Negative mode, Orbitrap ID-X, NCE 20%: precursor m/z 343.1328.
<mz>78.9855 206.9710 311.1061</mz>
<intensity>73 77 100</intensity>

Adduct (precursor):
[M-H]-
Which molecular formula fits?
C15H24N2O5S
Assigned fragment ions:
311.1061 C14H19N2O4S-; 78.9855 CH3O2S-
Which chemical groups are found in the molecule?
amide, methoxy, sulfonamide, piperidine, furan
Candidate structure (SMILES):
COC1(CNC(=O)c2cc(C)oc2C)CCN(S(C)(=O)=O)CC1
